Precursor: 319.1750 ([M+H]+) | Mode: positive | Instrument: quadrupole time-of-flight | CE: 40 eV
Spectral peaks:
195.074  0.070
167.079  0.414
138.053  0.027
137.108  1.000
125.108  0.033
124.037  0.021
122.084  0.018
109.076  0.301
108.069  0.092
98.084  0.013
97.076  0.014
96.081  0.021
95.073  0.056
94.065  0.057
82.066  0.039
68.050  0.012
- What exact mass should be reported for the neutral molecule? 318.1667
- Best-fit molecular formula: C14H21F3N4O
- Compound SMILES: C1(=O)CN(Cc2c(C)nn(CC)c2C)CCN1CC(F)(F)F
- What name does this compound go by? 4-[(1-ethyl-3,5-dimethyl-1H-pyrazol-4-yl)methyl]-1-(2,2,2-trifluoroethyl)piperazin-2-one
